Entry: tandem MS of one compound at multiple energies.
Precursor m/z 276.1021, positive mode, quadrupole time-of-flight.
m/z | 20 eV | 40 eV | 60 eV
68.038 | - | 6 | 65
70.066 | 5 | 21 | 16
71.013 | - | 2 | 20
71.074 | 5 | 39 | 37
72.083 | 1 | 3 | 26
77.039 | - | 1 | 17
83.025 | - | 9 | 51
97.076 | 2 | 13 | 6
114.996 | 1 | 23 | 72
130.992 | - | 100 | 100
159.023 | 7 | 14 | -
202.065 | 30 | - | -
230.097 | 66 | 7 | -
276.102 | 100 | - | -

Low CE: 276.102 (C10H18N3O4S+) most intense. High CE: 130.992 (C3H3N2O2S+) most intense.
{"adduct": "[M+H]+", "formula": "C10H17N3O4S", "smiles": "CCn1nccc1S(=O)(=O)NC(C(=O)O)C(C)C"}
